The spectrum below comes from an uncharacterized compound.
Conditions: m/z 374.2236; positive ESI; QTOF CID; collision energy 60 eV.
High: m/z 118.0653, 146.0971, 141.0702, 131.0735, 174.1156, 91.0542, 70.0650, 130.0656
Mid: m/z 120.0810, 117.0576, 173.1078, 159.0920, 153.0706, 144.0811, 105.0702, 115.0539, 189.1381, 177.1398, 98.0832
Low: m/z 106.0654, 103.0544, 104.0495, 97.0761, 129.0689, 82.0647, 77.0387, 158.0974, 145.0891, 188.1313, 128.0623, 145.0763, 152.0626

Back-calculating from [M+H]+, 374.2236 - 1.0073 yields a neutral mass of 373.2163 Da.
Formula: C24H27N3O, +2.4 ppm, RDBE 13 (one of 40 candidates at 10 ppm).
Top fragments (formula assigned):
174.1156 C11H14N2+, loss of C13H14NO
146.0971 C10H12N+, loss of C14H16N2O
141.0702 C11H9+, loss of C13H19N3O
131.0735 C9H9N+, loss of C15H19N2O
130.0656 C9H8N+, loss of C15H20N2O
120.0810 C8H10N+, loss of C16H18N2O
118.0653 C8H8N+, loss of C16H20N2O
91.0542 C7H7+, loss of C17H21N3O; benzyl/tropylium
70.0650 C4H8N+, loss of C20H20N2O
Explained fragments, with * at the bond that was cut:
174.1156 *c1ccccc1N1CCN(C)CC1
141.0702 *Cc1cccc2ccccc12
91.0542 *Cc1ccccc1*
Compound: c1ccc2cccc(CC(=O)NCc3ccccc3N3CCN(C)CC3)c2c1; Formula: C24H27N3O
Exact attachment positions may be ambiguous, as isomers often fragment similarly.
